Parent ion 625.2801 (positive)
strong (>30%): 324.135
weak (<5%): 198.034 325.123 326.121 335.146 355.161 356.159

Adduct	[2M+Na]+
Formula	C13H23N3O3S
Fragments	324.135 C13H23N3NaO3S+
Smiles	C1C(NS(=O)(=O)c2cnn(CC)c2)C(C)(C)C1(C)OC
Instrument	Bruker timsTOF Pro 2
Collision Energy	20/40/60 eV combined
Ccs	261.4
